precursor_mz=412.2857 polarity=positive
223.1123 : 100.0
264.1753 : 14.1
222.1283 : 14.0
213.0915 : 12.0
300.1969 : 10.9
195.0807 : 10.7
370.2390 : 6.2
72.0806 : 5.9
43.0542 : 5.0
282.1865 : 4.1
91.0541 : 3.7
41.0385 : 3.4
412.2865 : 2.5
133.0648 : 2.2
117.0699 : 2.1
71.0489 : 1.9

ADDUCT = [M+H]+
CANDIDATE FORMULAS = C23H38FNO4 (-0.2 ppm), C19H43ClN3O2P (+0.7 ppm), C19H37N7OS (+1.0 ppm), C17H39FN5O3P (+2.4 ppm), C26H37NO3 (+2.6 ppm); 17 CHNOPSFCl formulas within 5 ppm
FORMULA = C26H37NO3
PRECURSOR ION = C26H38NO3+
DIAGNOSTIC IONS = 91.0541 = benzyl/tropylium
CLASS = Benzene and substituted derivatives / Diphenylmethanes
SMILES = CC(C)C(=O)Oc1ccc(CO)cc1C(CCN(C(C)C)C(C)C)c1ccccc1
NAME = Fesoterodine
INSTRUMENT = Orbitrap ID-X
COLLISION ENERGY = 45% (normalized)
